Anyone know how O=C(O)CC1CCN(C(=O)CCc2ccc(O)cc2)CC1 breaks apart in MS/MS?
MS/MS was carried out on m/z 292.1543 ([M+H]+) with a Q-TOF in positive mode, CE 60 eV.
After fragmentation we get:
77.0390:0.300 "C6H5+"|79.0547:0.052 "C6H7+"|82.0657:0.155 "C5H8N+"|107.0496:1.000 "C7H7O+"
